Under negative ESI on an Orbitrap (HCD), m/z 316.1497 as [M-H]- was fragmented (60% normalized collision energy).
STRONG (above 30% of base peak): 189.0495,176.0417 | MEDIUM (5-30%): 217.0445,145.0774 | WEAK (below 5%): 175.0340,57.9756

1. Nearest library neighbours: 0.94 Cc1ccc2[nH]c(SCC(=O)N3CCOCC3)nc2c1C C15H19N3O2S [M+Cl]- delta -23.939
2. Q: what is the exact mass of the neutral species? 317.1562
3. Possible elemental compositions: C17H23N3OS (+2.5 ppm), C16H25ClFNO2 (+3.8 ppm), C11H25F2N3O3S (-4.7 ppm); 15 CHNOPSFCl formulas within 5 ppm
4. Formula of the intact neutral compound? C17H23N3OS
5. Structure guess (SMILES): Cc1cc2nc(SCC(=O)N3CCCCCC3)[nH]c2cc1C
